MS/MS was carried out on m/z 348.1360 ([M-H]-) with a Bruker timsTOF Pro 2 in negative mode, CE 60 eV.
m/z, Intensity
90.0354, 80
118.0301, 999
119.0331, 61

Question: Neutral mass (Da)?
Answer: 349.1426
Question: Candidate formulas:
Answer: C13H24F4NO3P (+0.8 ppm), C11H21FN7O3P (+1.5 ppm), C20H19N3O3 (+1.8 ppm), C9H21F2N5O7 (+6.8 ppm), C9H25ClFN7O2S (-8.7 ppm); 65 CHNOPSFCl formulas within 10 ppm
Question: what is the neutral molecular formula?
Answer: C20H19N3O3
Question: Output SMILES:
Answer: Cc1ccc2c(c1)C(NC(=O)N1CC(Oc3ccc(C#N)cc3)C1)CO2
